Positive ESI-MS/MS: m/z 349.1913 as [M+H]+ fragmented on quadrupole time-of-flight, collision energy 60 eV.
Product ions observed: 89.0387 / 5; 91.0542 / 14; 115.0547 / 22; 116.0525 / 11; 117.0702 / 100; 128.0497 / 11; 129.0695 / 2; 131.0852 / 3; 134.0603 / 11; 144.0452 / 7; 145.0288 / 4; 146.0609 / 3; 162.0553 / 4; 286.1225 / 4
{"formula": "C22H24N2O2", "smiles": "C1(C(=O)NCC2(C)CCCc3ccccc32)CNC(=O)c2ccccc21"}
